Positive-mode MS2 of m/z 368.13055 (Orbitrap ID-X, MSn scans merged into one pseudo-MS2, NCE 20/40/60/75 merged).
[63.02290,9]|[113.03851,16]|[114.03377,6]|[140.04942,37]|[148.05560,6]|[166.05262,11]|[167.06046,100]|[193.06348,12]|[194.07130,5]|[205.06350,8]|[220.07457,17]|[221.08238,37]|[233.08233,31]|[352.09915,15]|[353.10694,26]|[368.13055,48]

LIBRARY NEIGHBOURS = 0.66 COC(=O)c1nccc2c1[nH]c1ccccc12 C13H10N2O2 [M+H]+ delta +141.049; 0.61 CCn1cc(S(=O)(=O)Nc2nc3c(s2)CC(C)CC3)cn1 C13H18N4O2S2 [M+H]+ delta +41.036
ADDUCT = [M+H]+
FORMULA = C22H14FN5
FRAGMENTS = 353.10694 C21H12FN5+; 221.08238 C13H9N4+; 220.07457 C13H8N4+
SMILES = Cc1[nH]c2ccc(F)cc2c1-c1nc2c3cccnc3c3ncccc3c2[nH]1
